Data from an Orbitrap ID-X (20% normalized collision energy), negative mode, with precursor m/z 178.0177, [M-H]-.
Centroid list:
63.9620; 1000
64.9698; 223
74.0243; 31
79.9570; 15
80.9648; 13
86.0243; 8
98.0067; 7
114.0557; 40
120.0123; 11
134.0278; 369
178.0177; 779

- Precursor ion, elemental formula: C5H8NO4S-
- Interpreted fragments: 134.0278 C4H8NO2S-, 114.0557 C5H8NO2-, 74.0243 C2H4NO2-, 64.9698 HO2S-, 63.9620 O2S-
- Assigned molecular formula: C5H9NO4S
- In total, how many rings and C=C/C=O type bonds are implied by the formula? 2
- Structure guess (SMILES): O=C(O)CN1CCCS1(=O)=O
